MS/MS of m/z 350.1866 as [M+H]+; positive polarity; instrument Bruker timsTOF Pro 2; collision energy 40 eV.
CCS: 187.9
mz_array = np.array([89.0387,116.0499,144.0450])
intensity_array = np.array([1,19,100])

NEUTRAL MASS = 349.1790
FORMULA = C21H23N3O2
SMILES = COc1cccc(N2CCC(CNC(=O)c3ccc4cc[nH]c4c3)C2)c1
